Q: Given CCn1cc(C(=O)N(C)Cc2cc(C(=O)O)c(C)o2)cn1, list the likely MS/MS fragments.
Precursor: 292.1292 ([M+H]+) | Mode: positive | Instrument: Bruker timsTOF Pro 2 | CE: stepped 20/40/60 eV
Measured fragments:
139.039	999	C7H7O3+
123.056	977	C6H7N2O+
121.029	520	C7H5O2+
95.024	352	C4H3N2O+
154.098	151	C7H12N3O+
79.018	116	C5H3O+
93.034	78	C6H5O+
166.098	33	C8H12N3O+
65.038	27	C5H5+
97.076	24	C5H9N2+
CCS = 171.2
